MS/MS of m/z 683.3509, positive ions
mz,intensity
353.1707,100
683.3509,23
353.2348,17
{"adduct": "[2M+Na]+", "formula": "C16H22N6O2", "precursor_ion": "C32H44N12NaO4+", "instrument": "Bruker timsTOF Pro 2", "collision_energy": "20 eV", "ccs": "254.0"}
